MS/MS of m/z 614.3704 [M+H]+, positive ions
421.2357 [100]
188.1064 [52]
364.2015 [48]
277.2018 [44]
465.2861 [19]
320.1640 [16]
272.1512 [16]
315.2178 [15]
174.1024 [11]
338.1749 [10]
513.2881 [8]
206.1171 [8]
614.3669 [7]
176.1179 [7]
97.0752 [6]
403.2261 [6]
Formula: C36H47N5O4. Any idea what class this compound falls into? Amino acids, peptides, and analogues. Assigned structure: CC(C)(C)NC(=O)C1CN(Cc2cccnc2)CCN1CC(O)CC(Cc1ccccc1)C(=O)NC1c2ccccc2CC1O. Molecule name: indinavir. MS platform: Orbitrap ID-X. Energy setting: NCE 30%.
